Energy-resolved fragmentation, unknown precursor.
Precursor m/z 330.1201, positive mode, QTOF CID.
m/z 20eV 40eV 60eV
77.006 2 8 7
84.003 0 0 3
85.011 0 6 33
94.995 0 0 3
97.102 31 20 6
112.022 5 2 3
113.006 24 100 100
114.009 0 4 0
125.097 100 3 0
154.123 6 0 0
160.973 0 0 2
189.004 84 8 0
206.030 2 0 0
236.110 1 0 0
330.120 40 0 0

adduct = [M+H]+
formula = C15H23NO3S2
smiles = CCS(=O)(=O)c1ccc(CNC(=O)CC2CCCCC2)s1
name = 2-cyclohexyl-N-{[5-(ethanesulfonyl)thiophen-2-yl]methyl}acetamide
